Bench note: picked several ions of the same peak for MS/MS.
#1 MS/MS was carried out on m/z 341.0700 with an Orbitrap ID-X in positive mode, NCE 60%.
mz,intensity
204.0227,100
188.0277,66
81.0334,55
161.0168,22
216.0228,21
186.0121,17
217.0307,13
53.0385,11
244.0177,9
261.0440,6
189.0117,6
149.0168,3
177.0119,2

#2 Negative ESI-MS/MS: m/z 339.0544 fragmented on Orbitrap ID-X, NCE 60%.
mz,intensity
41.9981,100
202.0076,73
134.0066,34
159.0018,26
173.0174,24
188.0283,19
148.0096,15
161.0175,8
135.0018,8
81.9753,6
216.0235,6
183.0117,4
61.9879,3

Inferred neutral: 340.0627 from 341.0700 as [M+H]+; 340.0617 from 339.0544 as [M-H]-
Q: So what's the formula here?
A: C16H12N4O3S
Q: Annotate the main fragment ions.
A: from the [M+H]+ precursor, 216.0228 C10H6N3OS+, 204.0227 C9H6N3OS+, 188.0277 C9H6N3S+, 186.0121 C9H4N3S+, 81.0334 C5H5O+
Q: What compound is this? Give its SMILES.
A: O=C(Cn1cnc2c(sc3ncccc32)c1=O)NCc1ccco1
